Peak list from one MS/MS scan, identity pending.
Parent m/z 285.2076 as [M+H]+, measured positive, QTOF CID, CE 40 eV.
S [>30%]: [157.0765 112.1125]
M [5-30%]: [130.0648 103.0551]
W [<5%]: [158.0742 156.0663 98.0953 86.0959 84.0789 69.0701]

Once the [M+H]+ adduct is accounted for, M = 285.2076 - 1.0073 = 284.2003 Da.
Tolerance 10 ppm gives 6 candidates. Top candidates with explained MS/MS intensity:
C17H24N4 +0.8 ppm, 96%
C7H22F2N10 +2.2 ppm, 87%
C14H25FN4O -3.2 ppm, 41%
C16H29ClN2 -5.6 ppm, 41%
Result: C17H24N4 explains the most MS/MS signal at +0.8 ppm, RDBE 8.
Fragment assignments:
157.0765 C10H9N2+, loss of C7H16N2
130.0648 C9H8N+, loss of C8H17N3
112.1125 C7H14N+, loss of C10H11N3
103.0551 C8H7+, loss of C9H18N4
Identified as c1cn(-c2ccc(CNCCN3CCCCC3)cc2)cn1 (molecular formula C17H24N4).
